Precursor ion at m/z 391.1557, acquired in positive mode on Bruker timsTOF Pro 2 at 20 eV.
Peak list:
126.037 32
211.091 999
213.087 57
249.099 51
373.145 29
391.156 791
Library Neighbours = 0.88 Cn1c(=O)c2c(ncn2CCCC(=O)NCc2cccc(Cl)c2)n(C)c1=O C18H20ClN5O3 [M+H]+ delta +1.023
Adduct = [M+H]+
Formula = C17H22N6O3S
Fragments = 249.099 C11H13N4O3+, 211.091 C10H15N2OS+, 126.037 C6H8NS+
Rdbe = 10
Name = 4-(1,3-dimethyl-2,6-dioxo-2,3,6,7-tetrahydro-1H-purin-7-yl)-N-[2-(2-methyl-1,3-thiazol-4-yl)ethyl]butanamide
Smiles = Cc1nc(CCNC(=O)CCCn2cnc3c2c(=O)n(C)c(=O)n3C)cs1
